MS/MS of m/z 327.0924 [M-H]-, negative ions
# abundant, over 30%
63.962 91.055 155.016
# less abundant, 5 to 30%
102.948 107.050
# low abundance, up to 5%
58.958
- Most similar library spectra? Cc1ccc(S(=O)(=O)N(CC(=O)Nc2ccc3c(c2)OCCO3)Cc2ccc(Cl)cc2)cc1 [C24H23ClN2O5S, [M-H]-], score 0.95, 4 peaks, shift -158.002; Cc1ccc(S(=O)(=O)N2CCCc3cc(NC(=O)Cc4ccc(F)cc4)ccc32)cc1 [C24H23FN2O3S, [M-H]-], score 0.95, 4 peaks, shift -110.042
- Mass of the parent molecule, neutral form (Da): 328.0994
- Which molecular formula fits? C16H16N4O2S
- Annotation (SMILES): Cc1ccc(S(=O)(=O)Nn2nnc(-c3ccccc3)c2C)cc1
- Which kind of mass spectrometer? Orbitrap ID-X
- CE: NCE 60%
